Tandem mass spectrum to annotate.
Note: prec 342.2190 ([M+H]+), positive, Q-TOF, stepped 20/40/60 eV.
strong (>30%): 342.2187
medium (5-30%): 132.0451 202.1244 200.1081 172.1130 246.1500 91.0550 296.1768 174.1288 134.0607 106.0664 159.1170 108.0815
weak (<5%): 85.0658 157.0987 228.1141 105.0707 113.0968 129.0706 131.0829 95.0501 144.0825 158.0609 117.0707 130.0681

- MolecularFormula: C20H27N3O2
- SMILES: CCOC1(C(=O)Nc2cccc(Cn3nc(C)cc3C)c2)CCCC1
